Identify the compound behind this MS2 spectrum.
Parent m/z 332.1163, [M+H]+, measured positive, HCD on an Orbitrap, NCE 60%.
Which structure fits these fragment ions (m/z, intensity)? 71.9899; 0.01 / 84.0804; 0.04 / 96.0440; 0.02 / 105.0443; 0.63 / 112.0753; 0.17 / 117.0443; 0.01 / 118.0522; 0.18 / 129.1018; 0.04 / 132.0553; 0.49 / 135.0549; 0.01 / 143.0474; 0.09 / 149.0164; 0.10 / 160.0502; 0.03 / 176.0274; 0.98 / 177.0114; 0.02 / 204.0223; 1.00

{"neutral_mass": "331.1103", "fragments": "204.0223 C9H6N3OS+; 176.0274 C8H6N3S+; 129.1018 C6H13N2O+; 118.0522 C7H6N2+; 112.0753 C6H10NO+; 105.0443 C6H5N2+; 84.0804 C5H10N+", "formula": "C15H17N5O2S", "name": "1-[4-AMINO-3-(PYRIDIN-2-YL)-1,2-THIAZOLE-5-CARBONYL]PIPERIDINE-4-CARBOXAMIDE", "smiles": "NC(=O)C1CCN(C(=O)c2snc(-c3ccccn3)c2N)CC1"}
